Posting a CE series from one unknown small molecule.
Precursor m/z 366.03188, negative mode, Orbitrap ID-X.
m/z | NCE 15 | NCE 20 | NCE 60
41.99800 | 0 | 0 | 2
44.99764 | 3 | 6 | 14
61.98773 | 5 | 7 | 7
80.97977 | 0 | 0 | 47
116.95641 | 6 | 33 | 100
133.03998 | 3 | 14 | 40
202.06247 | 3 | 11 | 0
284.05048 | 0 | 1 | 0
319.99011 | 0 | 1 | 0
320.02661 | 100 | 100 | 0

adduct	[M+HCOO]-
fragments	320.02661 C14H11ClN3O2S-, 202.06247 C10H8N3O2-, 80.97977 C4HS-
formula	C14H12ClN3O2S
smiles	O=C(NCCn1cc(-c2ccoc2)cn1)c1ccc(Cl)s1
